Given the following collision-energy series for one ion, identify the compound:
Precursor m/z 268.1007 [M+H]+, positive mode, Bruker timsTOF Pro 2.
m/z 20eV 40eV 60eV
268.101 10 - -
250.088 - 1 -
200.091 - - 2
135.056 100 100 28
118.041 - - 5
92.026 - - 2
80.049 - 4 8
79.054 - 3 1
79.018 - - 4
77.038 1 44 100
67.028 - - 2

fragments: 135.056 C7H7N2O+
formula: C11H11F2N5O
smiles: O=C(Nc1cnn(C(F)F)c1)c1cc(C2CC2)[nH]n1
